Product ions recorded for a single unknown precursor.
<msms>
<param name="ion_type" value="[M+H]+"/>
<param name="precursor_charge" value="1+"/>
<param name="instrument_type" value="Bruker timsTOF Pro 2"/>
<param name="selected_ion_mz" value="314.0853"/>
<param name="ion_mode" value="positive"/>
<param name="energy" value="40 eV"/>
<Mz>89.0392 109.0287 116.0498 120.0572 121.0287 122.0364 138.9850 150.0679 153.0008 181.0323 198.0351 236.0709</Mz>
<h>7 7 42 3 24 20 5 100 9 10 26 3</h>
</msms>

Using [M+H]+, the arithmetic 314.0853 - 1.0073 gives 313.0780 Da for M.
The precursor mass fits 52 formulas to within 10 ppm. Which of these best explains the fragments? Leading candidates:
C14H16FNO4S -1.2 ppm, 86%
C8H17FN5O3PS +2.1 ppm, 84%
C17H15NO3S +2.4 ppm, 97%
C11H16N5O2PS +5.7 ppm, 100%
C10H12FN7O2S +7.4 ppm, 87%
Coverage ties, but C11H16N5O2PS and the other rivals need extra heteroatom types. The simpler C17H15NO3S is right (+2.4 ppm; RDBE 11).
Product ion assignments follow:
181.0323 C9H9O2S+, loss of C8H7NO
153.0008 C7H5O2S+, loss of C10H11NO
150.0679 C9H10O2+, loss of C8H6NOS
122.0364 C7H6O2+, loss of C10H10NOS
121.0287 C7H5O2+, loss of C10H11NOS
116.0498 C8H6N+, loss of C9H10O3S
89.0392 C7H5+, loss of C10H11NO3S
Our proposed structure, N#Cc1ccc(CS(=O)c2ccc3c(c2)OCCCO3)cc1, matches the formula C17H15NO3S.
